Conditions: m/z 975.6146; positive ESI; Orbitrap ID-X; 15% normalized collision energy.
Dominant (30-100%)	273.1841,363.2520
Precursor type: [M+NH4]+. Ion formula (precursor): C53H87N2O14+. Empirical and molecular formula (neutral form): C53H83NO14. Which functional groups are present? lactone; lactam; ketone; alcohol; methoxy; piperidine. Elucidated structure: COC1CC2CCC(C)C(O)(O2)C(=O)C(=O)N2CCCCC2C(=O)OC(C(C)CC2CCC(OCCO)C(OC)C2)CC(=O)C(C)C=C(C)C(O)C(OC)C(=O)C(C)CC(C)C=CC=CC=C1C. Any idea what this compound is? 001, RAD.
